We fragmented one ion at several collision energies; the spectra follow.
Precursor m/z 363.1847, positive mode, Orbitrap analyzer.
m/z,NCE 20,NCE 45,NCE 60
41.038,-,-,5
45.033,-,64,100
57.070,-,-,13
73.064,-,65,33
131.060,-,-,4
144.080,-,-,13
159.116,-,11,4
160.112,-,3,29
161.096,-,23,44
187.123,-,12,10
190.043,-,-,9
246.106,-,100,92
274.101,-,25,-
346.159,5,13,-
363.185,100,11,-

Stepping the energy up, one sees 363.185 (C18H27N4O2S+) lose its lead to 45.033 (C2H5O+).
Q: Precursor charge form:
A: [M+H]+
Q: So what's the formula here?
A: C18H26N4O2S
Q: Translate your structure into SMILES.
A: COCCCn1c(SCC(N)=O)nnc1-c1ccc(C(C)(C)C)cc1
